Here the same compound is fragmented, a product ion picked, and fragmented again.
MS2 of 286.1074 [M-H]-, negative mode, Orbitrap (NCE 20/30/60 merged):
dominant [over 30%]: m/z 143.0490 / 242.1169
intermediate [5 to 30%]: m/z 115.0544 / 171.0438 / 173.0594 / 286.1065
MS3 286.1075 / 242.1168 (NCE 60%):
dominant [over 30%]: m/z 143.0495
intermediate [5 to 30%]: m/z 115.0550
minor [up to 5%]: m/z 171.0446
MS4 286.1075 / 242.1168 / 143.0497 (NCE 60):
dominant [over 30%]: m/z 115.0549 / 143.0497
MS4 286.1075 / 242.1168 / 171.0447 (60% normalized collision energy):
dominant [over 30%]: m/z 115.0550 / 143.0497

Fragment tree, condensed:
C16H16NO4-, minus CO2 gives C15H16NO2-, minus C5H9NO gives C10H7O-
C16H16NO4-, minus CO2 gives C15H16NO2-, minus C4H9N gives C11H7O2-
FORMULA: C16H17NO4
SMILES: CC(C)C(NC(=O)c1cc2ccccc2cc1O)C(=O)O
